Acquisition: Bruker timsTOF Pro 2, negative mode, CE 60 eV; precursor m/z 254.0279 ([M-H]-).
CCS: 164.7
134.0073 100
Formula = C14H9NO2S
Groups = carboxylic acid, nitrile, benzene ring
Smiles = N#Cc1ccccc1Sc1ccc(C(=O)O)cc1
